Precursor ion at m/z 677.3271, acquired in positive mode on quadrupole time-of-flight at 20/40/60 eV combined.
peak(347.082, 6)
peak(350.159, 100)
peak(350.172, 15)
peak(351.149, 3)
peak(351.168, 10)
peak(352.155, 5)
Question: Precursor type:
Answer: [2M+Na]+
Question: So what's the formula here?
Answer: C17H21N5O2
Question: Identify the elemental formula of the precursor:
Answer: C34H42N10NaO4+
